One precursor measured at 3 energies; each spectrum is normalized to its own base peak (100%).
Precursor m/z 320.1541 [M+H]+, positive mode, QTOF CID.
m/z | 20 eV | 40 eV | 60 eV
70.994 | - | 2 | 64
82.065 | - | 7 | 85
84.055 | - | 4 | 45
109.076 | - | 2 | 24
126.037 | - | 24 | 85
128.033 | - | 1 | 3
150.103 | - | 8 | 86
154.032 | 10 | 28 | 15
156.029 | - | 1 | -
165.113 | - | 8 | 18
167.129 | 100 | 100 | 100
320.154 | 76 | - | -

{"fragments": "167.129 C8H15N4+, 165.113 C8H13N4+, 154.032 C7H8NOS+, 150.103 C8H12N3+, 126.037 C6H8NS+, 109.076 C6H9N2+, 84.055 C3H6N3+, 82.065 C5H8N+", "formula": "C15H21N5OS", "smiles": "C1CN(C(=O)Cc2csc(CC)n2)CCC1c1nncn1C"}
